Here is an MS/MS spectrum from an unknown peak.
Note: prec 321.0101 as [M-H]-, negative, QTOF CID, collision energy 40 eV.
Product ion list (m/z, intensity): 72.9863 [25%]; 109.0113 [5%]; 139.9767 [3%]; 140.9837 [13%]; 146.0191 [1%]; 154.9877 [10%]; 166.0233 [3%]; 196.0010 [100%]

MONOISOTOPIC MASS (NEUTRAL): 322.0170
Ion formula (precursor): C10H8F3N4OS2-
Can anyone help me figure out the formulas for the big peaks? 196.0010 C7H6N3S2-
Suggest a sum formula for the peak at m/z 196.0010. C7H6N3S2-
Product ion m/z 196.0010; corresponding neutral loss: C3H2F3NO
Write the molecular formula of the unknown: C10H9F3N4OS2
Unsaturation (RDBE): 7
Moieties: urea, thiophene, trifluoromethyl
Propose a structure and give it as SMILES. Cc1ccsc1-c1nsc(NC(=O)NCC(F)(F)F)n1
